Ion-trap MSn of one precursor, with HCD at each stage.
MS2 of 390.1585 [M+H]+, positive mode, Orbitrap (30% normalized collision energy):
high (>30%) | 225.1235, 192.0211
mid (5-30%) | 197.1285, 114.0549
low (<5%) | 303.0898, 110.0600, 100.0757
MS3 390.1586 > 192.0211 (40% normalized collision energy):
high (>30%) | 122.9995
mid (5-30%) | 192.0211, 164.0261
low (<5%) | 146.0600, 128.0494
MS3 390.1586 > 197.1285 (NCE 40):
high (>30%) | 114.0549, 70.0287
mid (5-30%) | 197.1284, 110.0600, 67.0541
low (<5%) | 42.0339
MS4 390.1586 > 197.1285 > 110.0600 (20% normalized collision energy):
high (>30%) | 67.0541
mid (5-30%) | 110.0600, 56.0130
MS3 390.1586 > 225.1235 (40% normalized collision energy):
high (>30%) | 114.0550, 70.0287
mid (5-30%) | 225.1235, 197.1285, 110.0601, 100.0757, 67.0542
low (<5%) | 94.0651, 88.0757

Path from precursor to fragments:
C20H25ClN3O3+ -(C10H18N2O2)-> C10H7ClNO+
C20H25ClN3O3+ -(C10H8ClNO)-> C10H17N2O2+ -(C4H9NO)-> C6H8NO+
C20H25ClN3O3+ -(C9H8ClN)-> C11H17N2O3+
What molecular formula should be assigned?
C20H24ClN3O3
What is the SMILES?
Cn1c(C(=O)N2CCCC(C(=O)N3CCOCC3)C2)c(Cl)c2ccccc21
